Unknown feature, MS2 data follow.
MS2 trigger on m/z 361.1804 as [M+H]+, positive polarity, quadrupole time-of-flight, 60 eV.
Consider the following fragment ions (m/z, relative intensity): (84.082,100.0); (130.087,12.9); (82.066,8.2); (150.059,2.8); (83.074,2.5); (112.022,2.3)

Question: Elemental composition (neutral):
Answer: C16H28N2O5S
Question: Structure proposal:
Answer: CCCCS(=O)(=O)N1CCC(C(=O)N2CCCCC2C(=O)O)CC1
